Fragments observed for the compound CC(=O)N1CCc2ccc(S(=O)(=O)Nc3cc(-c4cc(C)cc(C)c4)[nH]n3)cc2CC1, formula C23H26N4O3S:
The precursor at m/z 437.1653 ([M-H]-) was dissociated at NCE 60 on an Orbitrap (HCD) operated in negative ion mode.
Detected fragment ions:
ions:
  63.962: 16  # O2S-
  117.071: 10  # C9H9-
  188.107: 100  # C12H14NO-
  204.102: 11
  252.069: 20  # C12H14NO3S-
